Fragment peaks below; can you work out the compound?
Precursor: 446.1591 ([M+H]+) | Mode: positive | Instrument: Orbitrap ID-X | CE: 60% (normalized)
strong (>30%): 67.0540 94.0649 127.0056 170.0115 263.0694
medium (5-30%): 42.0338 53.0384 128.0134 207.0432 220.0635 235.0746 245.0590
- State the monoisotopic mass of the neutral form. 445.1517
- Elemental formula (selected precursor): C21H25ClN5O4+
- MS2 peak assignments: 263.0694 C12H12ClN4O+; 245.0590 C12H10ClN4+; 220.0635 C11H11ClN3+; 207.0432 C9H8ClN4+; 94.0649 C6H8N+; 67.0540 C5H7+; 53.0384 C4H5+; 42.0338 C2H4N+
- m/z 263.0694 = C12H12ClN4O+
- What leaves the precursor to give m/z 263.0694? C9H13NO3
- So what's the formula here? C21H24ClN5O4
- What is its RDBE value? 12
- Identify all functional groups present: amide; methoxy; benzene ring; pyridine; piperidine; aryl chloride
- Which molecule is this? 1-{6-CHLORO-[1,2,4]TRIAZOLO[4,3-A]PYRIDIN-3-YL}-N-(3,4,5-TRIMETHOXYPHENYL)PIPERIDINE-3-CARBOXAMIDE
- Structure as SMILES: COc1cc(NC(=O)C2CCCN(c3nnc4ccc(Cl)cn34)C2)cc(OC)c1OC
